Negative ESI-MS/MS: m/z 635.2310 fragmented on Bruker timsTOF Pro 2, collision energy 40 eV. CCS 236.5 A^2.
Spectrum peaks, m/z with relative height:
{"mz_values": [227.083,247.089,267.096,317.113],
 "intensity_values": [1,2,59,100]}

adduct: [2M-H]-
formula: C14H17F3N2O3
precursor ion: C28H33F6N4O6-
rdbe: 6
smiles: Cc1cc(=O)[nH]cc1C(=O)N1CCC(CO)(C(F)(F)F)CC1
